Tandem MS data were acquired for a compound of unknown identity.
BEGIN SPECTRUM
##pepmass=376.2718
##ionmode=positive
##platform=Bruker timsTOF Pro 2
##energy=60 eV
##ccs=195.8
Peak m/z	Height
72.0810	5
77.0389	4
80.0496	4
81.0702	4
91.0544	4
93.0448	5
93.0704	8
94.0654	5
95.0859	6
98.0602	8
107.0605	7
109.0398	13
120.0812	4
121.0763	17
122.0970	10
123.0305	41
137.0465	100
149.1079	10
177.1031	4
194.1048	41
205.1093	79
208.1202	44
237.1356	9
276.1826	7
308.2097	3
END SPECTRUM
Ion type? [M+H]+. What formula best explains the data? C20H33N5O2. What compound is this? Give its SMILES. COCC1(C)CCN(c2nnc(C(=O)N3CCCC3)n2CCC2CC2)CC1.
